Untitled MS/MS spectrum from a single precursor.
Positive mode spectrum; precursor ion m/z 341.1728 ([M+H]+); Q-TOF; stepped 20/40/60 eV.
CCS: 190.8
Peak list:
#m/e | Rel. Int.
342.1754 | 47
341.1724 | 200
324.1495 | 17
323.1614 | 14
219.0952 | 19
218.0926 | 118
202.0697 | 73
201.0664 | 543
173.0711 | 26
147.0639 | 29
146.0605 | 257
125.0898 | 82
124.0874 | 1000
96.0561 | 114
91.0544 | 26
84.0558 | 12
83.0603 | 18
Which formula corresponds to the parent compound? C17H20N6O2
Can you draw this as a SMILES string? CCC(NC(=O)c1cc(-c2ccc(OC)cc2)n[nH]1)c1nc(C)n[nH]1
